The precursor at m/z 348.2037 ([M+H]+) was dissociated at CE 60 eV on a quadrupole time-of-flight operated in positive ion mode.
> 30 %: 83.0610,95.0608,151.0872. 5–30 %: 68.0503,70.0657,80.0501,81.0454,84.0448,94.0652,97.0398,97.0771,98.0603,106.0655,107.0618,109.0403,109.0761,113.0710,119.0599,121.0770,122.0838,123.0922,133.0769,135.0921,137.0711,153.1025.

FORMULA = C17H25N5O3
SMILES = CCc1noc(COC2CN(CC3CCOC3c3ccnn3C)C2)n1
